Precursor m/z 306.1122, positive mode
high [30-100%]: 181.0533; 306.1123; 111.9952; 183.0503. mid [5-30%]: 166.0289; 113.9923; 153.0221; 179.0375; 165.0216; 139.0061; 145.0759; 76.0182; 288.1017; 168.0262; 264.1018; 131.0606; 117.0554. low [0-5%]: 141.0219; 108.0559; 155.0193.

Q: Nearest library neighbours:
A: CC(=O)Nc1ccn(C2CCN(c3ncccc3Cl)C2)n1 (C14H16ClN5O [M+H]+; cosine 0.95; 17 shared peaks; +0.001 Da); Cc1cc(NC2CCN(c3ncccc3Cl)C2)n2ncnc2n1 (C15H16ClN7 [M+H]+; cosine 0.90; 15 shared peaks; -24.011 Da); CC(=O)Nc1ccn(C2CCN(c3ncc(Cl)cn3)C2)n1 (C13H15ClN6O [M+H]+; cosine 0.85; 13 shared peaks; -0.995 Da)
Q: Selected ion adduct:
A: [M+H]+
Q: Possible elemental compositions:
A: C11H16F5NO3 (-0.4 ppm), C9H13F2N7O3 (+0.4 ppm), C11H19N3O5S (+1.3 ppm), C14H16ClN5O (+1.9 ppm), C10H22Cl2FN3O2 (-7.8 ppm); 49 CHNOPSFCl formulas within 10 ppm
Q: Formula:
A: C14H16ClN5O
Q: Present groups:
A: amide, pyridine, pyrrolidine, pyrazole, aryl chloride
Q: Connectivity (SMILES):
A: CC(=O)Nc1ccn(C2CCN(c3ccc(Cl)cn3)C2)n1
Q: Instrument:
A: Bruker timsTOF Pro 2
Q: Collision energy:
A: 20/40/60 eV combined
Q: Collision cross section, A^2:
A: 163.6
